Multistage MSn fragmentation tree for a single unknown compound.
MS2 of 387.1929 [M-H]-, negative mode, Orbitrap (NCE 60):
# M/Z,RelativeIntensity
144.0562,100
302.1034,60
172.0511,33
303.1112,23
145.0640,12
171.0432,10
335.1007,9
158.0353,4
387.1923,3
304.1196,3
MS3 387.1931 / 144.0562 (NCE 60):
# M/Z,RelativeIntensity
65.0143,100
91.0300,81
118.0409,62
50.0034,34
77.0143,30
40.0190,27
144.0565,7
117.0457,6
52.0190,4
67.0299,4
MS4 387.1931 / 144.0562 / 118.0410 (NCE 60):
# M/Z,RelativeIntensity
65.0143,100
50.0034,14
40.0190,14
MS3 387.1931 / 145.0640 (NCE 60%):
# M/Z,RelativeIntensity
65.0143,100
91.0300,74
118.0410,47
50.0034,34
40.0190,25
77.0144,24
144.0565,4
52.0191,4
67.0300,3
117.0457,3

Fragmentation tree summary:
C22H23N6O-, minus C14H17N3O gives C8H6N3-, minus C2H2 gives C6H4N3-
C22H23N6O-, minus C14H16N3O gives C8H7N3-
Suggest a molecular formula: C22H24N6O
Ontology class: Benzimidazoles
Annotation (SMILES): CC1CCCN1Cc1nc2ccc(NC(=O)c3ccc4c(cnn4C)c3)cc2[nH]1
